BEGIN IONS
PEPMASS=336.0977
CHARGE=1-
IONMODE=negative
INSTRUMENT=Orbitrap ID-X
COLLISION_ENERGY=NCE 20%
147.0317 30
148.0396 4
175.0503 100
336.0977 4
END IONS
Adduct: [M-H]-
Formula: C18H15N3O4
Precursor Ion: C18H14N3O4-
Fragments: 175.0503 C9H7N2O2-; 148.0396 C8H6NO2-; 147.0317 C8H5NO2-
Smiles: CC(=O)c1cccc(NC(=O)Cn2nc(-c3ccco3)ccc2=O)c1
